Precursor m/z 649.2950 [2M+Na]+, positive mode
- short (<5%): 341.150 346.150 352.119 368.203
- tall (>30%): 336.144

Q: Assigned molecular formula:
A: C16H19N5O2
Q: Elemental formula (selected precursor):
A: C32H38N10NaO4+
Q: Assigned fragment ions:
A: 336.144 C16H19N5NaO2+
Q: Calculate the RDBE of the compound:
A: 10
Q: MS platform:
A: Bruker timsTOF Pro 2
Q: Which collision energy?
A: 20 eV
Q: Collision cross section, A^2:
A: 248.1
